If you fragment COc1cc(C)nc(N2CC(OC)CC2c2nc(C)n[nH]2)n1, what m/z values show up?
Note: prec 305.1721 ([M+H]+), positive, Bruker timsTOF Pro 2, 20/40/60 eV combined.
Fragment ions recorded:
'93.045','33' [C5H5N2+]; '98.072','35' [C4H8N3+]; '107.061','178' [C6H7N2+]; '123.056','59' [C6H7N2O+]; '134.072','161' [C7H8N3+]; '140.082','44' [C6H10N3O+]; '164.082','448' [C8H10N3O+]; '190.098','218' [C10H12N3O+]; '196.109','212' [C9H14N3O2+]; '222.124','80' [C11H16N3O2+]; '273.146','55' [C13H17N6O+]; '305.173','999' [C14H21N6O2+]
